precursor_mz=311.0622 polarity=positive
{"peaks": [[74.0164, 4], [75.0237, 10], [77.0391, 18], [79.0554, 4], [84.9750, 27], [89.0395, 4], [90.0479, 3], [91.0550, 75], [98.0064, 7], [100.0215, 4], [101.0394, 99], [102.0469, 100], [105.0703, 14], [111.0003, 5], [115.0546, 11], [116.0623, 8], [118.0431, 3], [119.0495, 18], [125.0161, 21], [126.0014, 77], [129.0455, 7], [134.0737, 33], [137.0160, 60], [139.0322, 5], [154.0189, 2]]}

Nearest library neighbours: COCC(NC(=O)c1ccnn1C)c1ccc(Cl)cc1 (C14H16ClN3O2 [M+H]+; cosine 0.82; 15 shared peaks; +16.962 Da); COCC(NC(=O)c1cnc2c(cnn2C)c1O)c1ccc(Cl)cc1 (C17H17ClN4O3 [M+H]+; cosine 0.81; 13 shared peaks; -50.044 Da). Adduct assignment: [M+H]+. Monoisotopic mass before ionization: 310.0543. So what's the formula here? C14H15ClN2O2S. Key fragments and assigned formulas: 137.0160 C8H6Cl+, 126.0014 C5H4NOS+, 125.0161 C5H5N2S+, 119.0495 C8H7O+, 102.0469 C8H6+, 101.0394 C8H5+, 91.0550 C7H7+, 77.0391 C6H5+. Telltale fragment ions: 91.0550 = benzyl/tropylium; 77.0391 = phenyl. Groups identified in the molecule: amide; methoxy; benzene ring; aryl chloride. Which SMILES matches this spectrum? COCC(NC(=O)c1csnc1C)c1ccc(Cl)cc1. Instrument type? Bruker timsTOF Pro 2. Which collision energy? 60 eV. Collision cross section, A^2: 170.0.
